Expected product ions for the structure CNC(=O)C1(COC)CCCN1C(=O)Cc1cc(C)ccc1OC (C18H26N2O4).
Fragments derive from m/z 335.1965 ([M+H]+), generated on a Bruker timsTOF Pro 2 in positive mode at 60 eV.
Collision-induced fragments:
strong (>30%): 114.0916 [C6H12NO+] 105.0701 [C8H9+] 82.0651 [C5H8N+]
medium (5-30%): 135.0810 [C9H11O+] 103.0537 [C8H7+] 85.0641 [C5H9O+] 79.0546 [C6H7+] 77.0386 [C6H5+]
Collision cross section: 176.4
